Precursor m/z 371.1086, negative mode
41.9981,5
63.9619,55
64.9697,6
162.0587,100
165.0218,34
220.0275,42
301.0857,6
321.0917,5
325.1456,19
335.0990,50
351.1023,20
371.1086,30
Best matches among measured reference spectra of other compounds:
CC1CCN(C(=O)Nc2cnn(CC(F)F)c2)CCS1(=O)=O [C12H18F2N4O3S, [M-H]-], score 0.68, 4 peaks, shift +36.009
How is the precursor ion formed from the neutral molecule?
[M-H]-
Chemical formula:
C16H19ClF2N4O2
Give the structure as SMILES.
Cn1c(CNC(=O)N2CCC(F)(F)C(CO)C2)nc2cccc(Cl)c21
Which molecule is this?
N-[(7-chloro-1-methyl-1H-1,3-benzodiazol-2-yl)methyl]-4,4-difluoro-3-(hydroxymethyl)piperidine-1-carboxamide
MS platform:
Orbitrap ID-X
Which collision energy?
merged NCE 20/30/60
